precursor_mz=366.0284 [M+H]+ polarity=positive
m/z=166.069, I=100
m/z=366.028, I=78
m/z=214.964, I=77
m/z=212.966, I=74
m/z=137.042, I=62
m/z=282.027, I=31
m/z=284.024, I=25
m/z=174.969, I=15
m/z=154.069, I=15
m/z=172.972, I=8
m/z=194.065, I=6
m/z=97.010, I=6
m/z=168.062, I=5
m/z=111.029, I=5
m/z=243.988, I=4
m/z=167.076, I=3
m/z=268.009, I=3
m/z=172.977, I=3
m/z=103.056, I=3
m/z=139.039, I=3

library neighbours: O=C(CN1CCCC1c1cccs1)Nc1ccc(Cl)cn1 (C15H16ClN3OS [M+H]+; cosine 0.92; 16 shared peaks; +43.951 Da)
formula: C15H16BrN3OS
precursor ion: C15H17BrN3OS+
fragments: 212.966 C7H6BrN2O+, 166.069 C9H12NS+, 137.042 C8H9S+
smiles: O=C(CN1CCCC1c1cccs1)Nc1ccc(Br)cn1
name: N-(5-bromopyridin-2-yl)-2-[2-(thiophen-2-yl)pyrrolidin-1-yl]acetamide
instrument: Bruker timsTOF Pro 2
collision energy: 20 eV
ccs: 174.6
